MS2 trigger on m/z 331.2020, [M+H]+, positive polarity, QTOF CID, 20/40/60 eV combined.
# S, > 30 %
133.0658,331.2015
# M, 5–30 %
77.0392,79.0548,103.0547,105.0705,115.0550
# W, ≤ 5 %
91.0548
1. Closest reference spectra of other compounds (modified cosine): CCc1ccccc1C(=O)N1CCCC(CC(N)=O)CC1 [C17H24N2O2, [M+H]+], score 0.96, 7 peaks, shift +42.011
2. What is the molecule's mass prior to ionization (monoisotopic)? 330.1943
3. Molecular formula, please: C19H26N2O3
4. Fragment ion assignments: 133.0658 C9H9O+, 115.0550 C9H7+, 105.0705 C8H9+, 103.0547 C8H7+, 91.0548 C7H7+, 79.0548 C6H7+, 77.0392 C6H5+
5. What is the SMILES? CCc1ccccc1C(=O)N1CCC(C2OCCC2C(N)=O)CC1
